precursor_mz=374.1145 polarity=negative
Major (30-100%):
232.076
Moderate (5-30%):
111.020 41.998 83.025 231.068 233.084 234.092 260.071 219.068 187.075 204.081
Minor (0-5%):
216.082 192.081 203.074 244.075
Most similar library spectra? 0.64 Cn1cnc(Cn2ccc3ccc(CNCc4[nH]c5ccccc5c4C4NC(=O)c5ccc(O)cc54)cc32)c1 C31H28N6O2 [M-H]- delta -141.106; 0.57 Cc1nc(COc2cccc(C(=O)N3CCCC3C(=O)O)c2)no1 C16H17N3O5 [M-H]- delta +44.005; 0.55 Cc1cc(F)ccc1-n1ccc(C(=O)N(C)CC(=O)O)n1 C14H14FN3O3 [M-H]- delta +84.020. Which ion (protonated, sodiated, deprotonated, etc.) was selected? [M-H]-. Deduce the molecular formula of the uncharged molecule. C21H17N3O4. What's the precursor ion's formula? C21H16N3O4-. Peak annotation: 233.084 C16H11NO-; 232.076 C16H10NO-; 111.020 C4H3N2O2-; 83.025 C3H3N2O-; 41.998 CNO-. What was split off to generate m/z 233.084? C5H5N2O3. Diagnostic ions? 41.998 = cyanate. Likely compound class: Indoles and derivatives / Pyridoindoles. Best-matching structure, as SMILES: O=C1NCC(=O)N2C1Cc1c([nH]c3ccccc13)C2c1ccc2c(c1)OCO2. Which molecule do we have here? Nortadalafil. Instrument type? Orbitrap ID-X. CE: NCE 60.
